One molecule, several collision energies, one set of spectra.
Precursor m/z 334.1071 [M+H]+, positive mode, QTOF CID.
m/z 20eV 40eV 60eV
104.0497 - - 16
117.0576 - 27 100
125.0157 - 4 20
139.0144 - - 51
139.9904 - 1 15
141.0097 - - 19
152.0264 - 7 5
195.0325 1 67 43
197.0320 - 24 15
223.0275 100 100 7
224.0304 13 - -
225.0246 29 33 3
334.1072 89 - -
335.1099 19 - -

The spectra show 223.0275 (C10H8ClN2O2+) as the strongest signal at low energy, with 117.0576 (C8H7N+) taking its place at high energy.
fragments: 223.0275 C10H8ClN2O2+; 195.0325 C9H8ClN2O+; 125.0157 C7H6Cl+; 117.0576 C8H7N+; 104.0497 C7H6N+
formula: C15H16ClN5O2
name: 2-chloro-N-(1-ethyl-1H-pyrazol-4-yl)-5-(2-oxoimidazolidin-1-yl)benzamide
smiles: CCn1cc(NC(=O)c2cc(N3CCNC3=O)ccc2Cl)cn1
